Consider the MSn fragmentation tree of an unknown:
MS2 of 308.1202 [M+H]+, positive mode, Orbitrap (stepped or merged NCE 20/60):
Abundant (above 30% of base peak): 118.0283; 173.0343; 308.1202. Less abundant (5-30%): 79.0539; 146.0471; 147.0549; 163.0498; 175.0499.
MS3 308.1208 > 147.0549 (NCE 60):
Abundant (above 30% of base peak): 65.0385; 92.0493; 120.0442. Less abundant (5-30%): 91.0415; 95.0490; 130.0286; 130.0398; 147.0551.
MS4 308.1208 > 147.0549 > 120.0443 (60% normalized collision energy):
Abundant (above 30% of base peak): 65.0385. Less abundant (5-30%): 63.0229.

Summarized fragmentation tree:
C15H16F2N3O2+ -(C7H9F2NO)-> C8H7N2O+ -(CHN)-> C7H6NO+
1. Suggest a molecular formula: C15H15F2N3O2
2. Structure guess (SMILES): O=C(c1ccc2c(=O)[nH]cnc2c1)N1CCC(C(F)F)CC1
